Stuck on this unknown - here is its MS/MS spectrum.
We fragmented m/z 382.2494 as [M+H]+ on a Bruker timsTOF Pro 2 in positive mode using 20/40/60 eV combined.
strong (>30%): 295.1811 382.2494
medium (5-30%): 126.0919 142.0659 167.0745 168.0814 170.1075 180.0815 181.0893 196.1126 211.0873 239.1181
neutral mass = 381.2416
precursor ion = C23H32N3O2+
fragments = 295.1811 C19H23N2O+, 196.1126 C14H14N+, 142.0659 C10H8N+
neutral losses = C4H9NO (morpholine) to 295.1811
formula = C23H31N3O2
rdbe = 10
groups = amide; tertiary amine; benzene ring; pyridine; piperidine; morpholine
smiles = C1COCCN1CCCCC(=O)N1CCC(c2cccc3cnccc23)CC1
